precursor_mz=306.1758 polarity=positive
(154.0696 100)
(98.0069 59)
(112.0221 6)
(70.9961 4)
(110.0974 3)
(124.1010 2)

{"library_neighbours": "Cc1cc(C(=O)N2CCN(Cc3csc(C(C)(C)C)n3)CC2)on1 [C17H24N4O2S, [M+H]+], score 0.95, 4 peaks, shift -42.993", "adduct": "[M+H]+", "formula": "C15H23N5S", "fragments": "154.0696 C8H12NS+; 98.0069 C4H4NS+", "rdbe": "7", "smiles": "CC(C)(C)c1nc(Cn2cc(C3CCNCC3)nn2)cs1", "instrument": "Bruker timsTOF Pro 2", "collision_energy": "40 eV", "ccs": "182.1"}
